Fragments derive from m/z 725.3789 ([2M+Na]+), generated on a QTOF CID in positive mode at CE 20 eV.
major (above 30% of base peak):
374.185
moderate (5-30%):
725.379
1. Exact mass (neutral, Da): 351.1947
2. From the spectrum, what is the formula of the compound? C21H25N3O2
3. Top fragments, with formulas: 374.185 C21H25N3NaO2+
